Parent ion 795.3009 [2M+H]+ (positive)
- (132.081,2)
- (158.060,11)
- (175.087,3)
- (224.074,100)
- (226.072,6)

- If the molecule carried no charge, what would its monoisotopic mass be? 397.1460
- What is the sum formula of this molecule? C21H23N3O3S
- Assign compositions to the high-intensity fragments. 224.074 C11H14NO2S+; 175.087 C10H11N2O+; 158.060 C10H8NO+
- What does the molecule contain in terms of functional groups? amide, aniline nitrogen, sulfonamide, benzene ring, indole
- Structure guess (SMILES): c12ccccc1[nH]c(C)c2C(=O)NC(C)c1ccc(N2CCCS2(=O)=O)cc1
- MS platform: Bruker timsTOF Pro 2
- Collision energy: 60 eV
- Collision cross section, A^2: 272.9
